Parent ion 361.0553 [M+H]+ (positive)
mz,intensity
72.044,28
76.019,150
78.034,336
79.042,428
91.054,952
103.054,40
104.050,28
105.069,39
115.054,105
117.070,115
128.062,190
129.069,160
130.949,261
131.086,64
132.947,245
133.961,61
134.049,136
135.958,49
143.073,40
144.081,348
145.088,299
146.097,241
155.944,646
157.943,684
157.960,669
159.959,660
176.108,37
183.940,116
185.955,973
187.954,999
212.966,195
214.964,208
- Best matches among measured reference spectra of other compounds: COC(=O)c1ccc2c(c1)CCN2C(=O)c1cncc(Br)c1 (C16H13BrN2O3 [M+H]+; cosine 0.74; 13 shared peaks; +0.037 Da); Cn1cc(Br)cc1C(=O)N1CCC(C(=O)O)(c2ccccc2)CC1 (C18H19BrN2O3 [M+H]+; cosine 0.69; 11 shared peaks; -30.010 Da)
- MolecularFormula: C17H17BrN2O2
- Annotated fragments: 185.955 C6H5BrNO+, 157.960 C5H5BrN+, 155.944 C5H3BrN+, 145.088 C10H11N+, 144.081 C10H10N+, 91.054 C7H7+, 79.042 C5H5N+, 78.034 C5H4N+
- Molecular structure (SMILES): O=C(c1cncc(Br)c1)N1CCC(CO)(c2ccccc2)C1
- Instrument: Bruker timsTOF Pro 2
- Which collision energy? 60 eV
- Collision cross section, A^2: 180.4
